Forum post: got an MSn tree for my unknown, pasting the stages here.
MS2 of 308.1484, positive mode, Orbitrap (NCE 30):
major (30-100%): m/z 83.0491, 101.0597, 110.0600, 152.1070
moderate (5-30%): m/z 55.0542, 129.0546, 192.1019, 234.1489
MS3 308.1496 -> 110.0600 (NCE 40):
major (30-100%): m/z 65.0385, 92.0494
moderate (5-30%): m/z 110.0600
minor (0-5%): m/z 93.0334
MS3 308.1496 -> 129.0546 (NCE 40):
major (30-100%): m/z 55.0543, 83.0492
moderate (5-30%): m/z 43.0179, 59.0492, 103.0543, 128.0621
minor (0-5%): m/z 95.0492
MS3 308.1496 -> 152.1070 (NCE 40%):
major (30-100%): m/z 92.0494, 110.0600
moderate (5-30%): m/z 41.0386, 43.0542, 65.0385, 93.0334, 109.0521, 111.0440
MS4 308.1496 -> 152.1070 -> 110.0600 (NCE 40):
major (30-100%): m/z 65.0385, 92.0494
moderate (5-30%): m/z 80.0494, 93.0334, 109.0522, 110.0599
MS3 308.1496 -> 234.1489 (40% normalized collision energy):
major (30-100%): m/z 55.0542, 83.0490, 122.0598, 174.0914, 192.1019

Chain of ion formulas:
C16H22NO5+ -(C10H14O4)-> C6H8NO+
C16H22NO5+ -(C10H13NO2)-> C6H9O3+
C16H22NO5+ -(C7H8O4)-> C9H14NO+ -(C3H6)-> C6H8NO+
C16H22NO5+ -(C2H2O3)-> C14H20NO2+
Which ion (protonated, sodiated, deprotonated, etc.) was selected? [M+H]+. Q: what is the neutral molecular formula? C16H21NO5. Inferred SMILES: CCCOc1ccccc1NC(=O)C1CC(C)C(C(=O)O)O1.
